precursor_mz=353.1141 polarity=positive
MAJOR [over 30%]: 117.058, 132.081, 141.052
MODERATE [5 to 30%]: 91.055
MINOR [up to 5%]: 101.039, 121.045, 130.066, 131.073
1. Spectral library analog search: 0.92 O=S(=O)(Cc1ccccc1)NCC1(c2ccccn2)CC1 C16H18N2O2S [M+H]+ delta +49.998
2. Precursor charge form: [M+H]+
3. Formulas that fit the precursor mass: C16H23ClF2O2S (-2.0 ppm), C17H21O6P (-2.1 ppm), C17H18F2N2O2S (+3.2 ppm), C17H13FN6O2 (-4.5 ppm), C15H22ClFO6 (-5.9 ppm); 104 CHNOPSFCl formulas within 10 ppm
4. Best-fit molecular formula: C17H18F2N2O2S
5. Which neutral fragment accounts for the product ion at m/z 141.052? C9H12N2O2S
6. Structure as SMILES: O=S(=O)(Cc1ccc(C(F)F)cc1)NCC1(c2ccccn2)CC1
7. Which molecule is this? 1-[4-(difluoromethyl)phenyl]-N-{[1-(pyridin-2-yl)cyclopropyl]methyl}methanesulfonamide
8. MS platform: Bruker timsTOF Pro 2
9. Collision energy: 40 eV
10. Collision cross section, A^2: 175.1
